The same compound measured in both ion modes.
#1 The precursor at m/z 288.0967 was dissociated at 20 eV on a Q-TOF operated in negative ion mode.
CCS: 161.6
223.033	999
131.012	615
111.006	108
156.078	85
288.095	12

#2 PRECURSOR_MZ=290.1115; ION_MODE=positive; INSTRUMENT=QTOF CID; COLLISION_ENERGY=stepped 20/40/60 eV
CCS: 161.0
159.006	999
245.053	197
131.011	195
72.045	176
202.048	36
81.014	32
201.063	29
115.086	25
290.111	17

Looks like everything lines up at 289.1040 from 288.0967 as [M-H]-; 289.1042 from 290.1115 as [M+H]+ neutral.
Question: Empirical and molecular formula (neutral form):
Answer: C12H14F3N3O2
Question: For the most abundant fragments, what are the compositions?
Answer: from the [M+H]+ precursor, 245.053 C10H8F3N2O2+; 202.048 C9H7F3NO+; 159.006 C7H2F3O+; 131.011 C6H2F3+; 72.045 C3H6NO+
Question: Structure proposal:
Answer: CN(C)C(=O)NCCNC(=O)c1cc(F)c(F)cc1F
